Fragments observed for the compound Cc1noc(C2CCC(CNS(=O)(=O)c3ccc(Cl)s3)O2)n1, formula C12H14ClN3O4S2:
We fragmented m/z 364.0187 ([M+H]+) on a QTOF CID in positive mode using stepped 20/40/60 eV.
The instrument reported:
# abundant
246.055, 364.019, 180.919
# less abundant
104.956, 149.071, 166.098, 132.951, 116.957, 82.065, 167.082, 137.072, 279.987, 72.984
# low abundance
93.034, 83.050, 164.923, 111.056, 235.961, 80.050, 197.945
Ion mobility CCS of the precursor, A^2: 173.2
